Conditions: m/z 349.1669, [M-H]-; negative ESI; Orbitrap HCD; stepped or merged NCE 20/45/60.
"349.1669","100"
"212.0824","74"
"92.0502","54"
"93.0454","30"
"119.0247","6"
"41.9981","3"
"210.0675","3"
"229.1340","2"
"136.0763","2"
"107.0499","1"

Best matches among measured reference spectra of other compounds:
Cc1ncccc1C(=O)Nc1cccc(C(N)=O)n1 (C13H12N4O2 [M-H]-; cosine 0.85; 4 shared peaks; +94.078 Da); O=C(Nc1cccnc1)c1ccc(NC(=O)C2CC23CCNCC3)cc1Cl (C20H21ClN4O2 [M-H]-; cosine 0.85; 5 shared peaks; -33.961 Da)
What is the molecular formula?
C20H22N4O2
Elemental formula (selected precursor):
C20H21N4O2-
Note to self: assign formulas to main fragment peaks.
212.0824 C12H10N3O-; 119.0247 C6H3N2O-; 93.0454 C5H5N2-; 92.0502 C6H6N-; 41.9981 CNO-
Key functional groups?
amide, secondary amine, benzene ring, pyridine, piperidine
Propose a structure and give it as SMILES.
c1cc(C(=O)Nc2cccnc2)ccc1NC(=O)C1CC12CCNCC2
